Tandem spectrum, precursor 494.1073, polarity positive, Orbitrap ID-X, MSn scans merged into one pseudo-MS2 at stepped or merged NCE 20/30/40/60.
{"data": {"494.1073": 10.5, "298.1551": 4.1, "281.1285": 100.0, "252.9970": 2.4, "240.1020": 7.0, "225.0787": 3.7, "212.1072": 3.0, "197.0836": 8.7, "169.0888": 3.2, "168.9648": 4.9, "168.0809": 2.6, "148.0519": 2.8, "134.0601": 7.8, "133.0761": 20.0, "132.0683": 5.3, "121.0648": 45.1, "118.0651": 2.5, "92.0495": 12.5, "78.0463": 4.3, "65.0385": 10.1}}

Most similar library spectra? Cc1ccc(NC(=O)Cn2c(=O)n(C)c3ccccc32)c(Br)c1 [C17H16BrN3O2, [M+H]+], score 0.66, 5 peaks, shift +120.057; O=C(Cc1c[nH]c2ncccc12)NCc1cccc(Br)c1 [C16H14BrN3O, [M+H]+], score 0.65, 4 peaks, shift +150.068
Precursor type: [M+H]+
Mass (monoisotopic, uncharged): 493.1001
Identify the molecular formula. C25H24BrN3O3
MS2 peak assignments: 281.1285 C17H17N2O2+; 240.1020 C15H14NO2+; 197.0836 C13H11NO+; 134.0601 C8H8NO+; 133.0761 C8H9N2+; 121.0648 C8H9O+; 92.0495 C6H6N+; 65.0385 C5H5+
Notable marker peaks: 121.0648 = methoxybenzyl
Structure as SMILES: COc1ccc(CC(=O)Nc2ccc(C(C)=NNC(=O)Cc3ccc(Br)cc3)cc2)cc1
